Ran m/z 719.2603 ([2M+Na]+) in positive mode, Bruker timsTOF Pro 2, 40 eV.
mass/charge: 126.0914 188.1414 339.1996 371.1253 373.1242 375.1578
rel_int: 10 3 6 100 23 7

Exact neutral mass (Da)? 348.1353
Proposed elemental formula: C17H21ClN4O2
Structure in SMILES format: c1cc(Cl)cc(-c2noc(CCNC(=O)N(C)C3CCCC3)n2)c1
